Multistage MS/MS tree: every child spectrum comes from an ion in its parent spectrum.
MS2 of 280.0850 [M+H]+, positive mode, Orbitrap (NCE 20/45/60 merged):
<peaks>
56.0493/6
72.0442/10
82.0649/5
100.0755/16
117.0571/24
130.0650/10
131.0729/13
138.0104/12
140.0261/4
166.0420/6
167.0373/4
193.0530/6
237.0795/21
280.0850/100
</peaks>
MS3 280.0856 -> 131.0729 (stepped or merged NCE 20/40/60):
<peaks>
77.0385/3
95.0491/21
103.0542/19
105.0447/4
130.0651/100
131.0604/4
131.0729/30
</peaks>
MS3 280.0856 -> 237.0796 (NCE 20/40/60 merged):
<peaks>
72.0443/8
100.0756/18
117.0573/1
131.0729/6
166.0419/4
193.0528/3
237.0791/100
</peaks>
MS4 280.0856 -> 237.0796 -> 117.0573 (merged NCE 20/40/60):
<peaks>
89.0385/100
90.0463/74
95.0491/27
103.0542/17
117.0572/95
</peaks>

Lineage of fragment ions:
C13H15ClN3O2+ -(CHNO)-> C12H14ClN2O+ -(C4H7ClNO)-> C8H7N+
FORMULA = C13H14ClN3O2
CLASS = Halobenzenes
NAME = Imepitoin
SMILES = O=C1N=C(N2CCOCC2)CN1c1ccc(Cl)cc1
